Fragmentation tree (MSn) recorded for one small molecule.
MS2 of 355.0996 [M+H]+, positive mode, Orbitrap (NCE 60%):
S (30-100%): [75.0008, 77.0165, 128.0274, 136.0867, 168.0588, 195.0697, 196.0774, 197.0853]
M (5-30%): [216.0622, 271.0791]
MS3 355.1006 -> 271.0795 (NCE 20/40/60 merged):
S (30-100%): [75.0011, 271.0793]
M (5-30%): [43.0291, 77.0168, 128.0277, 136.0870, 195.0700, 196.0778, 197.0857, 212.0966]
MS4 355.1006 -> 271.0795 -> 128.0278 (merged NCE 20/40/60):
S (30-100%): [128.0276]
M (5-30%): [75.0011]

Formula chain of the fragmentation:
C13H19N6O2S2+ -(C4H4O2)-> C9H15N6S2+ -(C5H9N3S)-> C4H6N3S+
Which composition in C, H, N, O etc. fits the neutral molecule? C13H18N6O2S2
Best-matching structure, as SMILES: N(C(C)=O)c1nnc(CCCCCc2nnc(NC(C)=O)s2)s1
